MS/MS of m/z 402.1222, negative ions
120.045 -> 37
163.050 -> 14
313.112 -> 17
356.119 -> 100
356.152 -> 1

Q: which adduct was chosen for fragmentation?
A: [M+HCOO]-
Q: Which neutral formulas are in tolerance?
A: C19H20ClN3O2 (-1.1 ppm), C17H19ClF3N3 (+5.7 ppm), C11H21ClFN5O5 (+6.9 ppm), C15H15F4N5O (+7.6 ppm), C11H25Cl2N7S (-8.2 ppm); 70 CHNOPSFCl formulas within 10 ppm
Q: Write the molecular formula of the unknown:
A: C19H20ClN3O2
Q: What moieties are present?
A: amide, aniline nitrogen, benzene ring, pyrrolidine, aryl chloride
Q: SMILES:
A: c1(C(=O)NCC2CCN(c3ccc(Cl)cc3)C2)cccc(C(N)=O)c1
Q: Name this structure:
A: N1-{[1-(4-chlorophenyl)pyrrolidin-3-yl]methyl}benzene-1,3-dicarboxamide
Q: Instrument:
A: Bruker timsTOF Pro 2
Q: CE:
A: 40 eV
Q: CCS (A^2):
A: 199.3
